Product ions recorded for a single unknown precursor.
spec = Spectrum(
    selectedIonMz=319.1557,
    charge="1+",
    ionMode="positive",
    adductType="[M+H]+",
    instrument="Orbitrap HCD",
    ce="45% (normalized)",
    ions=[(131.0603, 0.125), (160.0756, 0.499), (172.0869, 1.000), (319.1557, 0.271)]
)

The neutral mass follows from [M+H]+ as 319.1557 - 1.0073 = 318.1484 Da.
Within 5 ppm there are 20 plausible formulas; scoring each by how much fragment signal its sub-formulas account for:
C19H18N4O +1.1 ppm, 100%
C9H16F2N10O +2.4 ppm, 100%
C16H19FN4O2 -2.5 ppm, 100%
Tie-break: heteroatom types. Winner C19H18N4O (+1.1 ppm, RDBE 13); runner-up C9H16F2N10O needs more element kinds.
Subformula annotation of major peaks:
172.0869 C10H10N3+, loss of C9H9NO
160.0756 C10H10NO+, loss of C9H9N3
131.0603 C8H7N2+, loss of C11H12N2O
Fragment-to-structure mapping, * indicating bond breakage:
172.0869 *CN(C*)c1cnc2ccccc2n1
131.0603 *c1cnc2ccccc2n1
Annotation: O=c1cccc2n1CC1CC2CN(c2cnc3ccccc3n2)C1, C19H18N4O
Heads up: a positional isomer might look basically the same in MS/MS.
